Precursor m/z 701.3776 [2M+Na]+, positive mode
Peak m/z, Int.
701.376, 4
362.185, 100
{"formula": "C20H25N3O2", "precursor_ion": "C40H50N6NaO4+", "instrument": "Bruker timsTOF Pro 2", "collision_energy": "stepped 20/40/60 eV", "ccs": "260.8"}
